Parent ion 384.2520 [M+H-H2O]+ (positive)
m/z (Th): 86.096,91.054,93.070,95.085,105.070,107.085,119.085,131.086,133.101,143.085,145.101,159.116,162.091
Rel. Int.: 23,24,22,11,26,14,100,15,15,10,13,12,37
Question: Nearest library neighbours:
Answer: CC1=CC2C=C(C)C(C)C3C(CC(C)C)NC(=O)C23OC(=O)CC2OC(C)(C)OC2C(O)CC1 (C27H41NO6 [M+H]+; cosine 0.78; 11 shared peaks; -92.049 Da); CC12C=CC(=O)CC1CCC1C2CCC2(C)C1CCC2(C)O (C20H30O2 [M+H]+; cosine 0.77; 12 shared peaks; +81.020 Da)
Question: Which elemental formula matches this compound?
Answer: C24H35NO4
Question: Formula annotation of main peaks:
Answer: 107.085 C8H11+; 86.096 C5H12N+
Question: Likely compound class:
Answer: Isoindolines
Question: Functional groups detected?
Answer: lactone; lactam; alcohol
Question: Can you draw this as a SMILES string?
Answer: CC1=CC2C=C(C)C(C)C3C(CC(C)C)NC(=O)C23OC(=O)C=CCC(O)CC1
Question: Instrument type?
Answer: Orbitrap ID-X
Question: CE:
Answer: NCE 60
